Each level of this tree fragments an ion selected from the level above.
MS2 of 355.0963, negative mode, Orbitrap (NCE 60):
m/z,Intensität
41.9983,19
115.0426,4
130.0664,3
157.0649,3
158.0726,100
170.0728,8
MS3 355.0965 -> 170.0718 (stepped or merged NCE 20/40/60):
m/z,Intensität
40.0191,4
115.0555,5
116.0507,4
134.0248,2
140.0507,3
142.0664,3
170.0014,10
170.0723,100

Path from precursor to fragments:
C18H16ClN4O2- -(C8H8ClNO2)-> C10H8N3-
Adduct	[M-H]-
Formula	C18H17ClN4O2
Smiles	c1c(Cl)cc(OC)cc1C(=O)NCCc1nc(-c2ccccc2)n[nH]1
